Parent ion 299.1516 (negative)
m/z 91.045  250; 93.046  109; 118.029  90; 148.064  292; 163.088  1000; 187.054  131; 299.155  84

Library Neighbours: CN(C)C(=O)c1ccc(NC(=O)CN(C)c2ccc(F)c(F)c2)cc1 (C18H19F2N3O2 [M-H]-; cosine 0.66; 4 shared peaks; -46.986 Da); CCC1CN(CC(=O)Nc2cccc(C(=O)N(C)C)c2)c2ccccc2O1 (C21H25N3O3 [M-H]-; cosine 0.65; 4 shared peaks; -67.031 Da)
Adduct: [M-H]-
Candidate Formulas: C16H20N4O2 (+0.8 ppm), C9H20N10S (-1.5 ppm), C13H24ClF3N2 (+2.9 ppm), C13H26F2O3S (+6.0 ppm), C9H25N4O5P (+8.7 ppm); 27 CHNOPSFCl formulas within 10 ppm
Formula: C16H20N4O2
Precursor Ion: C16H19N4O2-
Fragments: 163.088 C9H11N2O-, 148.064 C8H8N2O-, 93.046 C5H5N2-
Smiles: Cn1nc(C)c(C(=O)Nc2ccc(C(=O)N(C)C)cc2)c1C
Name: N-[4-(dimethylcarbamoyl)phenyl]-1,3,5-trimethyl-1H-pyrazole-4-carboxamide
Instrument: Bruker timsTOF Pro 2
Collision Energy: 40 eV
Ccs: 182.1
